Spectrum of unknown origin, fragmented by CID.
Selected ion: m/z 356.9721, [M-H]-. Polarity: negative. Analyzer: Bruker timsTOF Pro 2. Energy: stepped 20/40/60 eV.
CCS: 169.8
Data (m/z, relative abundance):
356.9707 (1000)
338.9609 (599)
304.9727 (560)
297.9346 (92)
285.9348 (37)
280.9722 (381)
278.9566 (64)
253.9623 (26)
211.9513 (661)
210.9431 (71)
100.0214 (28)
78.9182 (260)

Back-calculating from [M-H]-, 356.9721 + 1.0073 yields a neutral mass of 357.9794 Da.
Allowing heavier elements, C13H12BrFN2O2S fits at +1.9 ppm (RDBE 8).
Taking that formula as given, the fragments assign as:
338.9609 C13H9BrFN2OS-, loss of water (H2O)
280.9722 C11H7BrFN2O-, loss of C2H4OS
278.9566 C11H5BrFN2O-, loss of C2H6OS
211.9513 C8H4BrFN-, loss of C5H7NO2S
78.9182 Br-, loss of C13H11FN2O2S; bromide
Result: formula C13H12BrFN2O2S, SMILES O=C(c1cc2c(F)cc(Br)cc2[nH]1)N1CCS(=O)CC1
